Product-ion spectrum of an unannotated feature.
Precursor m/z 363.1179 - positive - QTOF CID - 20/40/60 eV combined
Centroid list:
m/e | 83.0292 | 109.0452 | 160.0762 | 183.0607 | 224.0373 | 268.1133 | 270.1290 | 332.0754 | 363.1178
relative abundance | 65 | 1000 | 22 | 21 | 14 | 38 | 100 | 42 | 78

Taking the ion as [M+H]+, the neutral mass is 363.1179 - 1.0073 = 362.1106 Da.
Of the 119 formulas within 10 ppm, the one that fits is C18H19FN2O3S (+1.6 ppm, RDBE 10).
Working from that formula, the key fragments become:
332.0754 C17H15FNO3S+, loss of methylamine (CH5N)
109.0452 C7H6F+, loss of C11H14N2O3S; fluorobenzyl
Substructure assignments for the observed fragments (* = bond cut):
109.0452 *Cc1ccccc1F
Structure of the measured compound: N-[(2-fluorophenyl)methyl]-N-methyl-4-(2-oxopyrrolidin-1-yl)benzene-1-sulfonamide, C18H19FN2O3S, CN(Cc1ccccc1F)S(=O)(=O)c1ccc(N2CCCC2=O)cc1.
